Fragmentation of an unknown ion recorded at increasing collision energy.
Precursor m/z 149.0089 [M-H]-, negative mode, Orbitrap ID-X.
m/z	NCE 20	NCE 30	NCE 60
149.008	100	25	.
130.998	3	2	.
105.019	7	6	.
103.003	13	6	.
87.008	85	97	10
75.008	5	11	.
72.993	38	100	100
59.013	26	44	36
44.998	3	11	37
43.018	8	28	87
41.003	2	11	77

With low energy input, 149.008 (C4H5O6-) is the prominent product ion; with high energy input, 72.993 (C2HO3-) is.
Label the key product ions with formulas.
103.003 C3H3O4-, 87.008 C3H3O3-, 75.008 C2H3O3-, 72.993 C2HO3-, 59.013 C2H3O2-, 44.998 CHO2-, 43.018 C2H3O-, 41.003 C2HO-
Neutral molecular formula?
C4H6O6
To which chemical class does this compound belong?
Organic oxygen compounds > Organooxygen compounds > Carbohydrates and carbohydrate conjugates
Natural-product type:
Fatty acids > Fatty Acids and Conjugates > Hydroxy fatty acids
Structure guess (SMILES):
O=C(O)C(O)C(O)C(=O)O
Annotated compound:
Tartaric acid
Which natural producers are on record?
Punica granatum, Vitis vinifera, Tamarindus indica, Phaseolus vulgaris and 2 more
